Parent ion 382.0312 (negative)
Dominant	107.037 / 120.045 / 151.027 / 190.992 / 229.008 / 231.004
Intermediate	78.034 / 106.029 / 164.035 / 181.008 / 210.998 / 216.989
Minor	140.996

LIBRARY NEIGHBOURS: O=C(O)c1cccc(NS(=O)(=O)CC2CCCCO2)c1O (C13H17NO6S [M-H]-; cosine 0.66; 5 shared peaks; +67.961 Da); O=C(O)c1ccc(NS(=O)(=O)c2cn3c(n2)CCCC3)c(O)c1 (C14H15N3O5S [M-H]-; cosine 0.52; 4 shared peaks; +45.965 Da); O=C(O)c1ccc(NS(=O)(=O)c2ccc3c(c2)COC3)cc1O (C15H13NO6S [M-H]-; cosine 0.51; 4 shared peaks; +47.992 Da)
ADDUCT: [M-H]-
FORMULA: C15H8F7NO3
PRECURSOR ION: C15H7F7NO3-
FRAGMENTS: 231.004 C8H2F7-; 151.027 C7H5NO3-; 107.037 C6H5NO-
SMILES: O=C(O)c1cc(NCc2c(F)c(F)c(C(F)(F)F)c(F)c2F)ccc1O
NAME: Nelonemdaz
INSTRUMENT: Orbitrap ID-X
COLLISION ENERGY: 60% (normalized)
